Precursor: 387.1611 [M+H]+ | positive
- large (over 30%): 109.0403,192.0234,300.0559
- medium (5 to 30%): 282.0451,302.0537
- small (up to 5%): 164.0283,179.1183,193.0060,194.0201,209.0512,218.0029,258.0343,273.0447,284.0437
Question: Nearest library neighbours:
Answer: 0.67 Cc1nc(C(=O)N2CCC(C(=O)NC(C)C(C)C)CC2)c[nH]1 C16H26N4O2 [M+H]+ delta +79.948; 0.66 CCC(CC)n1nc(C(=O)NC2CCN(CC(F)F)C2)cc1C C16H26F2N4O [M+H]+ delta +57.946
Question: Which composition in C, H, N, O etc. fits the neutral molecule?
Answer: C18H22N6O2S
Question: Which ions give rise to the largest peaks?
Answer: 300.0559 C13H10N5O2S+, 282.0451 C13H8N5OS+, 192.0234 C8H6N3OS+, 179.1183 C10H15N2O+, 109.0403 C5H5N2O+
Question: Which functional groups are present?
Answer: amide; pyrazole; thiazole
Question: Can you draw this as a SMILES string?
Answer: CCC(CC)n1nc(C)cc1C(=O)Nc1nc(-c2c[nH]c(C(N)=O)c2)cs1
Question: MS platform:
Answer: Bruker timsTOF Pro 2
Question: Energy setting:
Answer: 40 eV
Question: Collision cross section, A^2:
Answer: 203.6
